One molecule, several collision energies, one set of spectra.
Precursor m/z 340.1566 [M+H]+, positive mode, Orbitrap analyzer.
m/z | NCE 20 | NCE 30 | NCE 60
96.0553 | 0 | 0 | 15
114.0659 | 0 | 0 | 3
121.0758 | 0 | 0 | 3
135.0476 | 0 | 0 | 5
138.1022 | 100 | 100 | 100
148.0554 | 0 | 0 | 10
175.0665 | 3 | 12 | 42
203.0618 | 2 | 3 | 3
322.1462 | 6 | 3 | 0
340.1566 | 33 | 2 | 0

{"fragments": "175.0665 C10H8FN2+, 138.1022 C7H12N3+, 96.0553 C4H6N3+", "formula": "C18H18FN5O", "smiles": "O=C(Cc1ccn(-c2ccc(F)cc2)n1)Nc1cc2n(n1)CCCC2"}
